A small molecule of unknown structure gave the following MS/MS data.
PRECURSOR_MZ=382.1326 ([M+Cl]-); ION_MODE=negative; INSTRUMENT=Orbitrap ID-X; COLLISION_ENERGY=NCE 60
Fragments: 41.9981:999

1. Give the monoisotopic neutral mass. 347.1634
2. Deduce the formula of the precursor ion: C21H21ClN3O2-
3. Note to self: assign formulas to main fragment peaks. 41.9981 CNO-
4. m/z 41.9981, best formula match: CNO-
5. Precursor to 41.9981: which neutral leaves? C20H21ClN2O
6. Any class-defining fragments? 41.9981 = cyanate
7. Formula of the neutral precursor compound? C21H21N3O2
8. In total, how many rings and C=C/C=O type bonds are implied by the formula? 13
9. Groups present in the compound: urea, benzene ring, indole, pyrrolidine
10. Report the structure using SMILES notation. O=C(NCc1cccc2cc[nH]c12)N1CCC2(C1)OCc1ccccc12
